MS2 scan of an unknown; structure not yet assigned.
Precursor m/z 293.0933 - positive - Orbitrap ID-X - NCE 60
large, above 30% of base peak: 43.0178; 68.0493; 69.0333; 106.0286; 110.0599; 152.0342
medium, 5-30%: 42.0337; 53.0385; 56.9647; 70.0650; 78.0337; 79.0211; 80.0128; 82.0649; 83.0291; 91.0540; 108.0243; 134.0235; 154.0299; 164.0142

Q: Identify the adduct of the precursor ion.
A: [M+H]+
Q: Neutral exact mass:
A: 292.0859
Q: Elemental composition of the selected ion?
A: C14H14FN2O4+
Q: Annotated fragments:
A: 164.0142 C8H3FNO2+; 110.0599 C6H8NO+; 106.0286 C6H4NO+; 78.0337 C5H4N+; 70.0650 C4H8N+; 68.0493 C4H6N+; 43.0178 C2H3O+; 42.0337 C2H4N+
Q: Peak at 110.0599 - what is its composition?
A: C6H8NO+
Q: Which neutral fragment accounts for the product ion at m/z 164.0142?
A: C6H11NO2
Q: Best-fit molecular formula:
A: C14H13FN2O4
Q: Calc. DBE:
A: 9
Q: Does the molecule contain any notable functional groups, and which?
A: carboxylic acid, amide, benzene ring, aryl fluoride
Q: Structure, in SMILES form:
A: Cc1noc(C)c1CC(=O)Nc1ccc(F)c(C(=O)O)c1
